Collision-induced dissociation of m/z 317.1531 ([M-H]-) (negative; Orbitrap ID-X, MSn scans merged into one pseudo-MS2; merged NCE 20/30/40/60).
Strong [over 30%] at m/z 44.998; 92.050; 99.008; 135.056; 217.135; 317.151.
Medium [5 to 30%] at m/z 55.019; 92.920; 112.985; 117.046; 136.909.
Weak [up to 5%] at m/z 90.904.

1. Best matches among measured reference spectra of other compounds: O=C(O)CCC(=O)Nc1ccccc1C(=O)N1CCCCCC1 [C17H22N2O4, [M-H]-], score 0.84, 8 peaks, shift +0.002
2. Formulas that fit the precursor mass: C15H19FN6O (-0.2 ppm), C16H27ClO4 (+1.9 ppm), C14H23F5O2 (-4.5 ppm); 16 CHNOPSFCl formulas within 5 ppm
3. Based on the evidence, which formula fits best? C15H19FN6O
4. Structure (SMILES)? O=C(NCc1nnnn1-c1ccc(F)cc1)NC1CCCCC1
